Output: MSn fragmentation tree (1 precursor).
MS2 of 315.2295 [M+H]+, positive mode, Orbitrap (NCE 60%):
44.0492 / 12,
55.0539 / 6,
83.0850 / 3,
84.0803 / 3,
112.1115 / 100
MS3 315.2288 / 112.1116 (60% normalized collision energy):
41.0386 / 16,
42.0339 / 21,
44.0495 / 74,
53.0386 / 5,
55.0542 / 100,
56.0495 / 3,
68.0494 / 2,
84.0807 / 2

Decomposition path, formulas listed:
C17H27N6+, minus C10H13N5 gives C7H14N+
{"formula": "C17H26N6", "smiles": "Cc1cc(N2CCCC2)n2nc(CN3CCCCC3C)nc2n1", "name": "2-METHYL-1-{[5-METHYL-7-(PYRROLIDIN-1-YL)-[1,2,4]TRIAZOLO[1,5-A]PYRIMIDIN-2-YL]METHYL}PIPERIDINE"}
